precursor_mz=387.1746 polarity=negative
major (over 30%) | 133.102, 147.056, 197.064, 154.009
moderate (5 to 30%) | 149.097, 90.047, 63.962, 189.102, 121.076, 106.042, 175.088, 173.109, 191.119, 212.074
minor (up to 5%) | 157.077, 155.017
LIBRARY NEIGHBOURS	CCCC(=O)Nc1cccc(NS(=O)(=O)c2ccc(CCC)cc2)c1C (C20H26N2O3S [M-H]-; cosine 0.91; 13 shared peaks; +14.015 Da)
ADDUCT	[M-H]-
FORMULA	C21H28N2O3S
FRAGMENTS	197.064 C10H13O2S-, 147.056 C8H7N2O-, 133.102 C10H13-
GROUPS	amide; aniline nitrogen; sulfonamide; benzene ring
SMILES	C(c1ccc(S(=O)(=O)Nc2cccc(NC(=O)CCC)c2C)cc1)C(C)C
INSTRUMENT	Bruker timsTOF Pro 2
COLLISION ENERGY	60 eV
CCS	200.2
